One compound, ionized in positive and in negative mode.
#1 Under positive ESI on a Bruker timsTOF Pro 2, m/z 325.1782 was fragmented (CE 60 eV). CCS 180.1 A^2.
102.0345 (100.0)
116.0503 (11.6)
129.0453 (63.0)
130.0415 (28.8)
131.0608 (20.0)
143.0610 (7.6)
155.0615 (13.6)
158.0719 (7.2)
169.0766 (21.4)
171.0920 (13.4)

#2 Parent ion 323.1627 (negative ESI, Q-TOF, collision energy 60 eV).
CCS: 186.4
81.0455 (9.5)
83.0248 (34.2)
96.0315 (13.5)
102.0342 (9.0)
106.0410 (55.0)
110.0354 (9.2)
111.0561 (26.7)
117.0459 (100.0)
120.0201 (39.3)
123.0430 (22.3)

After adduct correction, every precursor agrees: 324.1709 from 325.1782 as [M+H]+, 324.1700 from 323.1627 as [M-H]-.
Formula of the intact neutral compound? C17H20N6O
Q: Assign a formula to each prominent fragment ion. from the [M+H]+ precursor, 169.0766 C11H9N2+, 131.0608 C8H7N2+, 130.0415 C7H4N3+, 129.0453 C8H5N2+, 102.0345 C7H4N+
Molecular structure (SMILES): CN(Cc1cc(=O)[nH]c(N)n1)C1CCN(c2ccc(C#N)cc2)C1
